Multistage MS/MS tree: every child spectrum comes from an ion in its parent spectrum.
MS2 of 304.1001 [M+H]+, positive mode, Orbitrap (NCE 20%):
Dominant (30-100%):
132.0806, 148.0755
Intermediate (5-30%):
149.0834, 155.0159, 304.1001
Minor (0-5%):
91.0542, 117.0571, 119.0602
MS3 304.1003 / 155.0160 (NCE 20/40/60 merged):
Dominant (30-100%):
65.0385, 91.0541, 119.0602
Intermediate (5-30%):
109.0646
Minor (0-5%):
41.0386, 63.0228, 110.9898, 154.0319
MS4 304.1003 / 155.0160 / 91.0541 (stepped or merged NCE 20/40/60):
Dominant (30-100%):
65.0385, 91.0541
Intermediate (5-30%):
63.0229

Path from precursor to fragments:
C16H18NO3S+, minus C9H11NO gives C7H7O2S+, minus O2S gives C7H7+
Based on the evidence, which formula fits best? C16H17NO3S
Resolved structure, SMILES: Cc1ccc(S(=O)(=O)N(C)CC(=O)c2ccccc2)cc1
